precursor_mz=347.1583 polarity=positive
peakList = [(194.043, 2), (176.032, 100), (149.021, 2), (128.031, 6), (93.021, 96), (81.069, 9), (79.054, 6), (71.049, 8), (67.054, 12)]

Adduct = [M+H]+
Formula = C16H21F3N2O3
Smiles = CC(CCC1CCCO1)NC(=O)c1cccc(OCC(F)(F)F)n1
Name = N-[4-(oxolan-2-yl)butan-2-yl]-6-(2,2,2-trifluoroethoxy)pyridine-2-carboxamide
Instrument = Bruker timsTOF Pro 2
Collision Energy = 60 eV
Ccs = 176.1
